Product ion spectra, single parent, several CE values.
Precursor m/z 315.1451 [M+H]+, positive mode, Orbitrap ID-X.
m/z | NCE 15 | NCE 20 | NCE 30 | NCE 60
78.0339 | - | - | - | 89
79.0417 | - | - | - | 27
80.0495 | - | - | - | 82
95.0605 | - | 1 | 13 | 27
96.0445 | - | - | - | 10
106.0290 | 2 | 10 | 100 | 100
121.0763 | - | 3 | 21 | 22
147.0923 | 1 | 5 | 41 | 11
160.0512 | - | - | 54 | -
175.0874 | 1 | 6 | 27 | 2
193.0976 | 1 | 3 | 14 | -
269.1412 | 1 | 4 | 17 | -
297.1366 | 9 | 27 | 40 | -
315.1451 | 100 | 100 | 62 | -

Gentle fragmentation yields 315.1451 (C16H19N4O3+) as the main ion, while stronger fragmentation makes 106.0290 (C6H4NO+) the main ion.
FORMULA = C16H18N4O3
SMILES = Cn1cc(C2CC(C(=O)O)CN(C(=O)c3ccncc3)C2)cn1
